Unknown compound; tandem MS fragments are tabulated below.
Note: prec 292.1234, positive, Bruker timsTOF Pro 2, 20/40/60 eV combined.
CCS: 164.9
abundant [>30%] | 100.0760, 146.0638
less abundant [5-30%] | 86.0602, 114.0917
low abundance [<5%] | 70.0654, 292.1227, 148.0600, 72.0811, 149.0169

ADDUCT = [M+H]+
NEUTRAL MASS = 291.1154
PRECURSOR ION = C13H18N5OS+
FRAGMENTS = 146.0638 C6H12NOS+; 114.0917 C6H12NO+; 100.0760 C5H10NO+; 86.0602 C4H8NO+; 70.0654 C4H8N+
DIAGNOSTIC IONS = 100.0760 = methylene-morpholinium
FORMULA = C13H17N5OS
RDBE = 8
GROUPS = tertiary amine; thioether; benzene ring; morpholine
SMILES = c1ccc(-n2nnnc2SCCN2CCOCC2)cc1
